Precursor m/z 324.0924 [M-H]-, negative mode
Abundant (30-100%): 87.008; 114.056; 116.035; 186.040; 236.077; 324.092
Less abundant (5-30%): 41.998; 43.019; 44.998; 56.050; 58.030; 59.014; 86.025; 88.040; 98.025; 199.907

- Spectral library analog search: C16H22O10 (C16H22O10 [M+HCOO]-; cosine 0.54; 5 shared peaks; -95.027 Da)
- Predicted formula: C11H19NO10
- Fragmentation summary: 236.077 C8H14NO7-; 186.040 C7H8NO5-; 116.035 C4H6NO3-; 114.056 C5H8NO2-; 87.008 C3H3O3-
- Unsaturation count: 3
- How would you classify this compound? Carbohydrates and carbohydrate conjugates
- Assign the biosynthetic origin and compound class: Carbohydrates > Aminosugars and aminoglycosides > Aminosugars
- Compound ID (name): 3,5-Dideoxy-5-((Hydroxyacetyl)amino)-D-glycero-D-galacto-2-nonulosonic Acid
- Enter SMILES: O=C(CO)NC1C(O)CC(O)(C(=O)O)OC1C(O)C(O)CO
- Instrument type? Orbitrap ID-X, MSn scans merged into one pseudo-MS2
- Which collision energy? NCE 15/20/40/60 merged
